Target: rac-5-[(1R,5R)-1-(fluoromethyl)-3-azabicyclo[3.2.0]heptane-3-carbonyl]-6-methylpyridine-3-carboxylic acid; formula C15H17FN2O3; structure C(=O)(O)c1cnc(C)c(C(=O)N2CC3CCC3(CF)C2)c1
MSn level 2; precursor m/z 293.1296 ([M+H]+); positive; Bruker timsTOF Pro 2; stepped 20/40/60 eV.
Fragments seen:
mz,intensity
80.050,12
82.065,3
92.050,5
108.045,15
118.029,4
120.045,3
128.088,3
130.103,9
136.040,40
164.035,46
166.051,34
293.130,100
